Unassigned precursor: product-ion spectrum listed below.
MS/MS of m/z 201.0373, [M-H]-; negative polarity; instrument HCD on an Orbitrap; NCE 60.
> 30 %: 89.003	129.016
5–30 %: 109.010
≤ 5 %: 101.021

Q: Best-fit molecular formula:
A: C9H8F2O3
Q: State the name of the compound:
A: 2-(3,4-difluorophenoxy)propanoic acid
Q: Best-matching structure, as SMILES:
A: CC(Oc1ccc(F)c(F)c1)C(=O)O
